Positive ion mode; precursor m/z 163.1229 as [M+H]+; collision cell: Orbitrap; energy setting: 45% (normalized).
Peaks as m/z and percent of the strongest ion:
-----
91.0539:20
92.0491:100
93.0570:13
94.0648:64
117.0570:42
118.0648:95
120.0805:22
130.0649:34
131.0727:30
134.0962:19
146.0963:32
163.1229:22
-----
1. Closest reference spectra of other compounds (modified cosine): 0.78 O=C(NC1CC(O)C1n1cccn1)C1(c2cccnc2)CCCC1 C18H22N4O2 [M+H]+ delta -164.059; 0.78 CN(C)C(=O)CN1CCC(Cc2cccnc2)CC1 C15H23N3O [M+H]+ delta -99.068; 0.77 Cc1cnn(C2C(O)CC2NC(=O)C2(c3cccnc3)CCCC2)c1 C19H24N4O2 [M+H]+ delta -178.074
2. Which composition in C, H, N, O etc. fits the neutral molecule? C10H14N2
3. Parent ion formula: C10H15N2+
4. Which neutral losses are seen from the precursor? H3N (ammonia) to 146.0963
5. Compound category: Alkaloids and derivatives
6. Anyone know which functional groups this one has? secondary amine, pyridine, piperidine
7. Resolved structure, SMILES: c1cncc(C2CCCCN2)c1
